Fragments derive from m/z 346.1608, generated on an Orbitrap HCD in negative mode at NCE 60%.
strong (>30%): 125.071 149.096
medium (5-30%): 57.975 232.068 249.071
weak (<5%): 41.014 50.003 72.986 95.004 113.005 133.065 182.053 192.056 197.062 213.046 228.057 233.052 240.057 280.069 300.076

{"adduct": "[M-H]-", "formula": "C18H25N3O2S", "smiles": "CCCCC(=O)Nc1nnc(COc2ccc(C(C)(C)C)cc2)s1"}
